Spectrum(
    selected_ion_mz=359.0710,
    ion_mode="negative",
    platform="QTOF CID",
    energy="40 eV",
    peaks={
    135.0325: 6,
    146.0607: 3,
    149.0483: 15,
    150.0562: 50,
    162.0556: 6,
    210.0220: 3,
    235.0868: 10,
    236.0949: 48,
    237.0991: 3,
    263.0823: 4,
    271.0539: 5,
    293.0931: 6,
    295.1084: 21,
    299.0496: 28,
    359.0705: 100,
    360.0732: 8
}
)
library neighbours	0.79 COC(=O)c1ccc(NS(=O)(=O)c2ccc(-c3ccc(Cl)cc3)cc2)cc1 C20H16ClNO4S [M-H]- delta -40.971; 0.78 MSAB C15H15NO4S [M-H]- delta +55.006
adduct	[M-H]-
neutral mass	360.0780
formula	C17H16N2O5S
name	methyl 3-(2-oxo-1,2,3,4-tetrahydroquinoline-6-sulfonamido)benzoate
smiles	COC(=O)c1cccc(NS(=O)(=O)c2ccc3c(c2)CCC(=O)N3)c1
